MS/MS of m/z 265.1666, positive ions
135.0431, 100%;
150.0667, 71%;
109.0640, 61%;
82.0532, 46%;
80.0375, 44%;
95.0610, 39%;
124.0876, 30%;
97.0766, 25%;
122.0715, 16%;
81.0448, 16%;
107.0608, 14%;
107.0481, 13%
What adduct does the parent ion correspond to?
[M+H]+
Molecule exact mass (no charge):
264.1586
Formula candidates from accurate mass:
C13H20N4O2 (+2.6 ppm), C12H25ClN2O2 (-4.3 ppm), C13H28OS2 (+4.4 ppm), C8H21ClN8 (+5.9 ppm), C12H24O6 (+7.7 ppm); 7 CHNOPSFCl formulas within 10 ppm
Which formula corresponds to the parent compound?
C13H20N4O2
Fragment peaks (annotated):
150.0667 C7H8N3O+; 124.0876 C6H10N3+; 122.0715 C6H8N3+; 109.0640 C7H9O+; 97.0766 C5H9N2+; 95.0610 C5H7N2+; 82.0532 C4H6N2+; 80.0375 C4H4N2+
SMILES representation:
N(C(=O)NC1CCOC1(C)C)c1cnc(CC)nc1
Which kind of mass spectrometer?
Bruker timsTOF Pro 2
Which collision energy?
60 eV
Collision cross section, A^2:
165.4
